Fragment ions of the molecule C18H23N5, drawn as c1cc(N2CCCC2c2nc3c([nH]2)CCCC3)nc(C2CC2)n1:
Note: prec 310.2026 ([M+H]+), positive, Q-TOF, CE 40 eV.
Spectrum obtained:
M/Z,I,Ion
119.061,2,C7H7N2+
136.088,6,C7H10N3+
147.092,6,C9H11N2+
160.100,3,C10H12N2+
175.124,100,C11H15N2+
188.119,17,C11H14N3+
